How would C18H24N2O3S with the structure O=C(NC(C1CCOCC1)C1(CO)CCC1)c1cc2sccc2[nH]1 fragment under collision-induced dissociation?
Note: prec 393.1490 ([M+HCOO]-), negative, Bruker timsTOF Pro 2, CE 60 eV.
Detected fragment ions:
peaks <- data.frame(x = c(83.0502, 122.0061, 122.0097, 148.0757, 165.0113, 231.0580, 261.0729),
  i = c(12, 100, 23, 6, 13, 9, 11),
  ion = c("C5H7O-", "C6H4NS-", NA, "C9H10NO-", "C7H5N2OS-", NA, NA))
Collision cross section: 193.6
